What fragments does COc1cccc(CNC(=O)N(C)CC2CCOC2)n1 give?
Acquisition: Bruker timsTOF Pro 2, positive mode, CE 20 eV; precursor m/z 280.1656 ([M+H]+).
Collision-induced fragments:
BIG PEAKS, > 30 %: 165.0664. MID-SIZE PEAKS, 5–30 %: 116.1073 122.0606 280.1657.
CCS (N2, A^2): 162.4
